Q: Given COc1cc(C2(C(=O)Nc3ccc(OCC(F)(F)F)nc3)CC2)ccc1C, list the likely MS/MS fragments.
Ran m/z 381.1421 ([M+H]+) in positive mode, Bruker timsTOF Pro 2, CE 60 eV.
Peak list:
146.0730,1.00[C10H10O+] 105.0702,0.86[C8H9+] 161.0967,0.59
91.0546,0.41[C7H7+] 131.0494,0.38[C9H7O+] 129.0699,0.27[C10H9+]
110.0477,0.26[C5H6N2O+] 128.0624,0.21[C10H8+] 145.0653,0.19[C10H9O+]
103.0544,0.19[C8H7+] 131.0859,0.19[C10H11+] 121.0650,0.18[C8H9O+]
130.0775,0.15[C10H10+] 116.0622,0.14[C9H8+] 117.0700,0.13[C9H9+]
115.0548,0.13 119.0244,0.12[C6H3N2O+] 136.0270,0.11[C6H4N2O2+]
119.0857,0.09[C9H11+] 241.0974,0.08[C14H13N2O2+]
